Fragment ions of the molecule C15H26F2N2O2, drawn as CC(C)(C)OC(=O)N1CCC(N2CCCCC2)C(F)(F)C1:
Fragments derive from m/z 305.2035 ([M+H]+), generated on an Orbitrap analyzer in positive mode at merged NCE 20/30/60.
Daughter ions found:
No.	mz	intensity	label
1	57.070	7	C4H9+
2	73.044	13	C4H6F+
3	86.096	7	C5H12N+
4	100.055	19	C5H7FN+
5	120.062	24	C5H8F2N+
6	205.151	23	C10H19F2N2+
7	249.140	100	C11H19F2N2O2+
8	305.203	8	C15H27F2N2O2+
